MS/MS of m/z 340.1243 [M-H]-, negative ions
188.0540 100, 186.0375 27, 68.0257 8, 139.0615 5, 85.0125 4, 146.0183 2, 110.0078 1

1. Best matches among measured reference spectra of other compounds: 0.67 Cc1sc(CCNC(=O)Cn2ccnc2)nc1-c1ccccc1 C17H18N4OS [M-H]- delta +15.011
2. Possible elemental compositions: C17H19N5OS (+1.6 ppm), C12H25FN3O3PS (-6.6 ppm), C14H29ClNO2PS (-8.6 ppm), C14H20ClF4N3 (+9.9 ppm); 54 CHNOPSFCl formulas within 10 ppm
3. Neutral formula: C17H19N5OS
4. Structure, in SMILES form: Cc1sc(CCNC(=O)C(C)n2cncn2)nc1-c1ccccc1
5. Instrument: Bruker timsTOF Pro 2
6. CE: 40 eV
7. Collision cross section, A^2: 188.1
